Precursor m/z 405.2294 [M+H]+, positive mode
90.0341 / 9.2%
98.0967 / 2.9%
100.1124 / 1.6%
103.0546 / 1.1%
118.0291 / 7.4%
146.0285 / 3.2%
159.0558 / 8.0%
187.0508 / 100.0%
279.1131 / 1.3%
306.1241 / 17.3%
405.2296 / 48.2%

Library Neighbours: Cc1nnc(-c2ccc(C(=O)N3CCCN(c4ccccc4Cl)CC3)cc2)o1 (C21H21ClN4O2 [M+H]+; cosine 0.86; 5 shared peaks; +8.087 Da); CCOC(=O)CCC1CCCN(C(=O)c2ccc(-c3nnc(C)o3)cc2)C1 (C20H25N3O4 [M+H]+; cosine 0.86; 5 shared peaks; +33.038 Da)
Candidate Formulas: C24H28N4O2 (+2.2 ppm), C18H35F3O4S (+3.2 ppm), C15H35F2N4O2PS (+8.6 ppm); 78 CHNOPSFCl formulas within 10 ppm
Formula: C24H28N4O2
Groups: amide; tertiary amine; benzene ring
Smiles: Cc1nnc(-c2ccc(C(=O)NCc3ccc(CN4CCCCCC4)cc3)cc2)o1
Name: N-({4-[(azepan-1-yl)methyl]phenyl}methyl)-4-(5-methyl-1,3,4-oxadiazol-2-yl)benzamide
Instrument: Bruker timsTOF Pro 2
Collision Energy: stepped 20/40/60 eV
Ccs: 193.6
